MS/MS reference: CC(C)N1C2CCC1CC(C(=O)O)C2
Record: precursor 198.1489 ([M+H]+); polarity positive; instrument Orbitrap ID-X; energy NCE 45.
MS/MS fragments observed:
mass	abundance
41.0386	3
43.0543	4
67.0541	12
93.0698	10
95.0854	100
110.0964	12
138.0914	27
156.1019	10
180.1385	3
198.1488	24
